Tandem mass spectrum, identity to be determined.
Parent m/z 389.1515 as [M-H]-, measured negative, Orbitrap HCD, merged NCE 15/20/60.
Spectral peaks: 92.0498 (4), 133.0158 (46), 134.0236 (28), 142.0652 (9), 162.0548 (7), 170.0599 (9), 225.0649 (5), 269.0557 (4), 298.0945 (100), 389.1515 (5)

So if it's [M-H]-, the molecule itself is 389.1515 + 1.0073 = 390.1588 Da.
Within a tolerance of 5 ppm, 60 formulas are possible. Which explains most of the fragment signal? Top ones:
C16H22N8O2S +0.3 ppm, 100%
C20H23FN2O5 -0.8 ppm, 100%
C23H22N2O4 +2.1 ppm, 100%
Rather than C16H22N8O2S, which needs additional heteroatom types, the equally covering C23H22N2O4 is selected (+2.1 ppm, RDBE 14).
Fragment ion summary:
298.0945 C16H14N2O4-, loss of C7H7
269.0557 C14H9N2O4-, loss of C9H12
225.0649 C13H9N2O2-, loss of C10H12O2
162.0548 C9H8NO2-, loss of C14H13NO2
142.0652 C10H8N-, loss of C13H13NO4
134.0236 C7H4NO2-, loss of C16H17NO2
92.0498 C6H6N-, loss of C17H15NO4
The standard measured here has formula C23H22N2O4 and structure CCOc1cc(C=NNc2ccccc2C(=O)O)ccc1OCc1ccccc1.
